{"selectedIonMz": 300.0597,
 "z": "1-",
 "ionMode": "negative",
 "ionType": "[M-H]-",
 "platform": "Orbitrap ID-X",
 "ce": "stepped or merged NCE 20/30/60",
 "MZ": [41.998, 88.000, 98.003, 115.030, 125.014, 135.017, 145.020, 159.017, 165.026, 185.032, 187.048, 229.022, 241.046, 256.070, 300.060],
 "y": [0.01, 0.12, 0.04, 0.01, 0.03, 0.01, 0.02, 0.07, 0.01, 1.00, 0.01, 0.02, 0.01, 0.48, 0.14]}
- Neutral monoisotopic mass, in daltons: 301.0674
- Best-matching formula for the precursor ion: C12H9F3N3O3-
- What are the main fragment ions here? 256.070 C11H9F3N3O-, 185.032 C8H4F3N2-, 98.003 C7N-
- m/z 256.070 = C11H9F3N3O-
- Which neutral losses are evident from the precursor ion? CO2 (carbon dioxide) to 256.070
- Provide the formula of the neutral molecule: C12H10F3N3O3
- What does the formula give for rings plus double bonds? 8
- Which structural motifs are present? carboxylic acid; amide; pyridine; imidazole; trifluoromethyl
- Structure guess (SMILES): CC(NC(=O)c1ccn2cc(C(F)(F)F)nc2c1)C(=O)O
